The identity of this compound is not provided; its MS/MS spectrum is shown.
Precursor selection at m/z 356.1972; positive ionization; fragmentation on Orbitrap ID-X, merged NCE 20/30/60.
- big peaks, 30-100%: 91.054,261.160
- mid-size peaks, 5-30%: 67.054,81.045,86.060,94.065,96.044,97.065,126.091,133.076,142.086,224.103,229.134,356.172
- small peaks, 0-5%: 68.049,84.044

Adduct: [M+H]+
m/z 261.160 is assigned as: C15H21N2O2+
Write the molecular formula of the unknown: C20H25N3O3
Calc. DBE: 10
Groups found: amide, methoxy, tertiary amine, benzene ring, pyridine, pyrrolidine
Top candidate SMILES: C(Oc1cccnc1)C1CC(OC)CN1CC(=O)NCc1ccccc1
